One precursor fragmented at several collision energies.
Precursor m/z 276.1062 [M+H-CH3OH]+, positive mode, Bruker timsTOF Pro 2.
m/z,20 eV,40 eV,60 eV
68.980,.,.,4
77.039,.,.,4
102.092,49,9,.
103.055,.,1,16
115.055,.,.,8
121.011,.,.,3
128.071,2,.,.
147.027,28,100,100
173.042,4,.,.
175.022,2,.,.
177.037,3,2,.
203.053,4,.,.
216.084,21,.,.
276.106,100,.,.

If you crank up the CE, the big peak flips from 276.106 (C15H18NO2S+) to 147.027 (C9H7S+).
Q: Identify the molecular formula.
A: C16H21NO3S
Q: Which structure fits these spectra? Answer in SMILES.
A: CCN(CC(OC)OC)C(=O)Cc1csc2ccccc12
